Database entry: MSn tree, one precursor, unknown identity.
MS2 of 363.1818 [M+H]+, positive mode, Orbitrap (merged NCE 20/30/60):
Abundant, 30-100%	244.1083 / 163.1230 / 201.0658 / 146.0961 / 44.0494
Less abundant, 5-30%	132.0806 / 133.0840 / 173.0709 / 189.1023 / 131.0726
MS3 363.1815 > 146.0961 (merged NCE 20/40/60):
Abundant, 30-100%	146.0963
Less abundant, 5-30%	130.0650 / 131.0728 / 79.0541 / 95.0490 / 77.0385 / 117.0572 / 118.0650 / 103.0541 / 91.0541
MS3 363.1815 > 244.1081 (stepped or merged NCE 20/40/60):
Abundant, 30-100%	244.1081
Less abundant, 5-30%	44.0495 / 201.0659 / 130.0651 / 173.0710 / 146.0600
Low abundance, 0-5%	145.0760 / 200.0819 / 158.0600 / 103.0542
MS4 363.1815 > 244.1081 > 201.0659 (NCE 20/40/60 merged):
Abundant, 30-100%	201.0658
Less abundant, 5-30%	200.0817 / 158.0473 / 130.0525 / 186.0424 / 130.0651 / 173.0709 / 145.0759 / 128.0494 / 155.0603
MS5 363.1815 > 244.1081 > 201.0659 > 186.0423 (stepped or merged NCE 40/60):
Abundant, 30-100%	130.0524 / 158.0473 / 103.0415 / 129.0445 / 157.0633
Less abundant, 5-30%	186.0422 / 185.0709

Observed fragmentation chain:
C21H23N4O2+ -(C11H11N3O2)-> C10H12N+
C21H23N4O2+ -(C8H9N)-> C13H14N3O2+ -(C2H5N)-> C11H9N2O2+ -(CH3)-> C10H6N2O2+
Q: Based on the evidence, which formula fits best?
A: C21H22N4O2
Q: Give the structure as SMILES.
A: Cn1c(=O)ccc2ccc(NC(=O)NCCN3CCc4ccccc43)cc21
